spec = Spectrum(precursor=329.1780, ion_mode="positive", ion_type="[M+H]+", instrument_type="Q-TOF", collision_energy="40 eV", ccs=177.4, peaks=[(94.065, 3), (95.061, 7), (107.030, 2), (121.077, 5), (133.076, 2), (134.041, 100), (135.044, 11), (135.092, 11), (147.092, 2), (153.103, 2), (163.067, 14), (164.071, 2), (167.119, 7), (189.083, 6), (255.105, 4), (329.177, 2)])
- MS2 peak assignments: 189.083 C11H10FN2+, 167.119 C9H15N2O+, 163.067 C9H8FN2+, 134.041 C8H5FN+, 95.061 C5H7N2+
- Which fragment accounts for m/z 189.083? C11H10FN2+
- Neutral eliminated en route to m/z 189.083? C7H12N2O
- Elemental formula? C18H21FN4O
- Unsaturation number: 10
- Groups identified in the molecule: methoxy; tertiary amine; nitrile; benzene ring; pyrrolidine; pyrazole; aryl fluoride
- Top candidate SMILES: COCC1CN(Cc2ccc(F)cc2C#N)CC1c1cnn(C)c1
- Compound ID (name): 5-fluoro-2-{[(3S,4R)-3-(methoxymethyl)-4-(1-methyl-1H-pyrazol-4-yl)pyrrolidin-1-yl]methyl}benzonitrile
